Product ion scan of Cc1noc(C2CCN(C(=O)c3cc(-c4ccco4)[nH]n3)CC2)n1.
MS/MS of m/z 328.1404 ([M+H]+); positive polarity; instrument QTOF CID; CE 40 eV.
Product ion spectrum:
30-100% | 161.035
5-30% | 105.035 106.030 168.114
0-5% | 77.040 105.046 133.041
